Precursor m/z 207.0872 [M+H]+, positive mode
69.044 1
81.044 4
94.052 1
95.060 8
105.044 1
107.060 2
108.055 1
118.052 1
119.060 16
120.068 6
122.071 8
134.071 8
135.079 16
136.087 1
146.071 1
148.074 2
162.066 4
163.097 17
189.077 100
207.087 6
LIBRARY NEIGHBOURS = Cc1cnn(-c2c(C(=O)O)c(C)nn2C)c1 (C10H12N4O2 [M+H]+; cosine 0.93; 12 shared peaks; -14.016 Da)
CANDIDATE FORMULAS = C9H18OS2 (+0.1 ppm), C9H10N4O2 (-2.2 ppm), C8H14O6 (+4.3 ppm)
FORMULA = C9H10N4O2
SMILES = C(=O)(O)c1c(C)nn(C)c1-n1cccn1
INSTRUMENT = Orbitrap ID-X
COLLISION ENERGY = NCE 30
